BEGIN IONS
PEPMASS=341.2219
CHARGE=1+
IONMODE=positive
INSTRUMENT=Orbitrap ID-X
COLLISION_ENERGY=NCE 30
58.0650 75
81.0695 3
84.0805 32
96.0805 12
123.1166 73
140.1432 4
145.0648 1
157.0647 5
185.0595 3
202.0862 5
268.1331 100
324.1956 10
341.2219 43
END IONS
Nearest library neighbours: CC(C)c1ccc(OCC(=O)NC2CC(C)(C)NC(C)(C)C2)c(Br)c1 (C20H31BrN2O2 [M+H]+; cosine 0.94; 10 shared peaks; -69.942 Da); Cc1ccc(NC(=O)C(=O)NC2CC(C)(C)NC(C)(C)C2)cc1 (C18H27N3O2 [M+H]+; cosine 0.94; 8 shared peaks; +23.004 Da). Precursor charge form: [M+H]+. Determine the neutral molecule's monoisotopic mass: 340.2151. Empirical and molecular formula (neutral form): C21H28N2O2. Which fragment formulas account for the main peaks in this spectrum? 268.1331 C17H18NO2+, 123.1166 C9H15+, 96.0805 C6H10N+, 84.0805 C5H10N+, 58.0650 C3H8N+. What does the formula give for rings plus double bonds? 9. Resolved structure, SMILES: c1ccc2cc(OCC(=O)NC3CC(C)(C)NC(C)(C)C3)ccc2c1.
